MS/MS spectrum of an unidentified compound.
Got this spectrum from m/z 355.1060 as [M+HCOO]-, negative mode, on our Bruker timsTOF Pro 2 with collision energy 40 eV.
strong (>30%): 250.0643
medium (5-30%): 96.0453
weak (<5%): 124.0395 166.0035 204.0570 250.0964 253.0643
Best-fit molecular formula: C15H19ClN2O3
SMILES: Cc1cc(Cl)ccc1C(=O)N1CCCC(O)(CC(N)=O)C1
